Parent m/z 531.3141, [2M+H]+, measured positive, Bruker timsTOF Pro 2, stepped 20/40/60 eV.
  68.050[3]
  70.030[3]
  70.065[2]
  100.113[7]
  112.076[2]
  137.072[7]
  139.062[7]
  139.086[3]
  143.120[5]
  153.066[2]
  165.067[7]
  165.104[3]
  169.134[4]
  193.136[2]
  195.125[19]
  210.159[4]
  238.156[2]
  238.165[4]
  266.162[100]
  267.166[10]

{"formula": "C12H19N5O2", "smiles": "CC(C)CN1CCN(C(=O)c2c[nH]nn2)C(C)C1=O"}
